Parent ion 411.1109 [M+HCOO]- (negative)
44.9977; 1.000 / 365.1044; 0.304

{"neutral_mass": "366.1135", "formula": "C21H19ClN2O2", "fragments": "365.1044 C21H18ClN2O2-", "rdbe": "13", "class": "Benzenoids > Benzene and substituted derivatives > Diphenylmethanes", "groups": "methoxy; urea; benzene ring; aryl chloride", "smiles": "COc1ccc(Cc2ccc(NC(N)=O)cc2)cc1-c1cccc(Cl)c1", "instrument": "Orbitrap ID-X", "collision_energy": "NCE 15%"}
